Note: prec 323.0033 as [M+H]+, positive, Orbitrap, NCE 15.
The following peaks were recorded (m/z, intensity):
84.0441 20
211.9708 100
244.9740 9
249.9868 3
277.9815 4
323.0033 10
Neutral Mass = 321.9953
Precursor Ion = C13H12BrN2O3+
Fragments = 277.9815 C12H9BrNO2+, 249.9868 C11H9BrNO+, 211.9708 C8H7BrNO+, 84.0441 C4H6NO+
Neutral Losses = CH3NO (formamide (or NH3 + CO)) to 277.9815
Formula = C13H11BrN2O3
Rdbe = 9
Groups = lactam; imide; benzene ring; aryl bromide
Name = 3-(4-Bromo-1-oxoisoindolin-2-yl)piperidine-2,6-dione
Smiles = O=C1CCC(N2Cc3c(Br)cccc3C2=O)C(=O)N1
